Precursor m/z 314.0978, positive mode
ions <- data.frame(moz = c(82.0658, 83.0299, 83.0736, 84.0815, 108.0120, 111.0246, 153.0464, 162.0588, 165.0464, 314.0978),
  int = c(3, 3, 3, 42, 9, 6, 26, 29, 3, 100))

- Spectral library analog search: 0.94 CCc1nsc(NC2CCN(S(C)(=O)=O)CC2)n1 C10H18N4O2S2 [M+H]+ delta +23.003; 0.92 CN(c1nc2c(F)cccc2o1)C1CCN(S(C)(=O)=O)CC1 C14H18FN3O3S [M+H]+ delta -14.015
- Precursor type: [M+H]+
- Provide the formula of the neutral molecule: C13H16FN3O3S
- Assign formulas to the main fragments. 162.0588 C6H12NO2S+; 153.0464 C7H6FN2O+; 108.0120 C2H6NO2S+; 84.0815 C5H10N+; 82.0658 C5H8N+
- 2D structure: CS(=O)(=O)N1CCC(Nc2nc3cc(F)ccc3o2)CC1
- MS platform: Bruker timsTOF Pro 2
- CE: stepped 20/40/60 eV
- Collision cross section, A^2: 166.2
